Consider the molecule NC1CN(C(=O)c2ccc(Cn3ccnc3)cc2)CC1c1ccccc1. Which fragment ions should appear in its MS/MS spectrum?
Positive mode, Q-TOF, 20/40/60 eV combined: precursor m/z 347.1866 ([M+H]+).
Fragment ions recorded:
91.055 (rel. 23) C7H7+, 105.070 (rel. 19) C8H9+, 115.055 (rel. 10) C9H7+, 118.054 (rel. 12), 119.050 (rel. 12) C8H7O+,
130.066 (rel. 12) C9H8N+, 132.081 (rel. 100) C9H10N+, 147.092 (rel. 10) C9H11N2+, 165.070 (rel. 12), 181.101 (rel. 10),
195.117 (rel. 19), 279.150 (rel. 65) C18H19N2O+, 347.187 (rel. 92) C21H23N4O+
Collision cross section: 201.9
